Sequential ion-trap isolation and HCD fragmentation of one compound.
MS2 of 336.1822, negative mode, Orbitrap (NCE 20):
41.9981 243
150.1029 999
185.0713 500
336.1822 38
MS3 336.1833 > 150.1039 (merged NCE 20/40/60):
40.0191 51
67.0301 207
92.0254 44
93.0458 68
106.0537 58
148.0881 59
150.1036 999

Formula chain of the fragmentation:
C19H22N5O- -(C11H10N2O)-> C8H12N3-
Which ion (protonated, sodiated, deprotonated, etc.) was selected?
[M-H]-
Molecular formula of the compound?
C19H23N5O
Output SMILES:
O=C(NCCc1c[nH]c2ccccc12)N1CCCCC1c1ncc[nH]1
